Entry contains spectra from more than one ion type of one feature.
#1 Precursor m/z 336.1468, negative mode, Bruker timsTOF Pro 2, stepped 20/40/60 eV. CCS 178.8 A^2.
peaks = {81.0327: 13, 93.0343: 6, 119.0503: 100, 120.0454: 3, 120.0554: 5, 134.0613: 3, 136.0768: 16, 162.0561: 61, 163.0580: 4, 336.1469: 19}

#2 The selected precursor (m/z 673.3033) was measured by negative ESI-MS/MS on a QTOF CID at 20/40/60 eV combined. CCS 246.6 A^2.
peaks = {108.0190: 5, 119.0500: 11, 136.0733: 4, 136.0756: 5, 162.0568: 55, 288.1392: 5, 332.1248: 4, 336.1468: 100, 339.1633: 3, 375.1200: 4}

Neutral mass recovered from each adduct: 337.1541 from 336.1468 as [M-H]-, 337.1553 from 673.3033 as [2M-H]-.
{"formula": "C18H19N5O2", "fragments": "from the [2M-H]- precursor, 336.1468 C18H18N5O2-; 162.0568 C9H8NO2-; 136.0756 C8H10NO-; 119.0500 C8H7O-; 108.0190 C4H2N3O-", "smiles": "CC(NC(=O)Nc1cnn(Cc2ccccn2)c1)c1cccc(O)c1", "name": "1-[1-(3-hydroxyphenyl)ethyl]-3-{1-[(pyridin-2-yl)methyl]-1H-pyrazol-4-yl}urea"}
